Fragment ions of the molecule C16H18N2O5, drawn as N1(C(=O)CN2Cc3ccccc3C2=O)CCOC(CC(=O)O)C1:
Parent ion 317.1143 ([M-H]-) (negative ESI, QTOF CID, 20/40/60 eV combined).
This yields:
intense (30-100%): m/z 146.0611 [C9H8NO-] / 190.0511 / 317.1151 [C16H17N2O5-]
moderate (5-30%): m/z 144.0525 [C5H8N2O3-] / 233.0931 [C12H13N2O3-]
faint (0-5%): m/z 91.0557 [C7H7-] / 132.0450 [C8H6NO-] / 273.1246 [C15H17N2O3-]
Ion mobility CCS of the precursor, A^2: 177.1
